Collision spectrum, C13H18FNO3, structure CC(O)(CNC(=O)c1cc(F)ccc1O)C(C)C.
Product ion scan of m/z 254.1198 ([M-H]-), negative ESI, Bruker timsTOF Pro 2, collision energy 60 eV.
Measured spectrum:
strong (>30%): 111.026 91.020
medium (5-30%): 83.030
weak (<5%): 136.020
